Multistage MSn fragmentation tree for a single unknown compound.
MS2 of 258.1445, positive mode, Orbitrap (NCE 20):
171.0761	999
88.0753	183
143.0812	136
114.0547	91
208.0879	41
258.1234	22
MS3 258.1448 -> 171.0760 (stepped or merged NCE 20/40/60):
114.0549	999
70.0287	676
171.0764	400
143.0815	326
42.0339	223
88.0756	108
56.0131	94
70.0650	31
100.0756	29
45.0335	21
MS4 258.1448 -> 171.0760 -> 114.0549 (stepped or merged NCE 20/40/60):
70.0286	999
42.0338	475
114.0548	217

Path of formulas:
C11H20N3O4+ -(C4H9NO)-> C7H11N2O3+ -(C2H3NO)-> C5H8NO2+
adduct: [M+H]+
formula: C11H19N3O4
smiles: O=C(CNC(=O)N1CCOCC1)N1CCOCC1
